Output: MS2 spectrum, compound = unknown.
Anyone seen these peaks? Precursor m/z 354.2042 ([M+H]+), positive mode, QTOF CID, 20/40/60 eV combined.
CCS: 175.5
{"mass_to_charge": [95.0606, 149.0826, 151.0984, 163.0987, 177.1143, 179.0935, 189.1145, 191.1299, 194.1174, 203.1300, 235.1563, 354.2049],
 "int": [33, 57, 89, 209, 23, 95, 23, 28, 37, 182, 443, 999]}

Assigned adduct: [M+H]+. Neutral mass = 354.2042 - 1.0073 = 353.1969 Da.
Taking C18H23N7O from the 36 candidates at 10 ppm (+1.5 ppm error, RDBE 11).
Peak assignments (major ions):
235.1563 C12H19N4O+, loss of C6H5N3
203.1300 C11H15N4+, loss of C7H9N3O
179.0935 C8H11N4O+, loss of C10H13N3
163.0987 C8H11N4+, loss of C10H13N3O
151.0984 C7H11N4+, loss of C11H13N3O
149.0826 C7H9N4+, loss of C11H15N3O
95.0606 C5H7N2+, loss of C13H17N5O
Note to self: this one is COC1CC(CNc2ccc(C#N)nc2)N(c2cc(N(C)C)ncn2)C1, C18H23N7O.
